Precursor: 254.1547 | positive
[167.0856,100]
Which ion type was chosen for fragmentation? [M+H]+
Candidate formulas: C9H21ClFN5 (+1.9 ppm), C17H19NO (+3.0 ppm), C7H20FN7S (-4.2 ppm), C7H17F2N7O (+4.6 ppm); 5 CHNOPSFCl formulas within 5 ppm
Formula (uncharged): C17H19NO
Structure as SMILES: CC1C(O)CN1C(c1ccccc1)c1ccccc1
Name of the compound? (2s,3r)-1-(diphenylmethyl)-2-methylazetidin-3-ol
Instrument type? Orbitrap ID-X
Energy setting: NCE 20
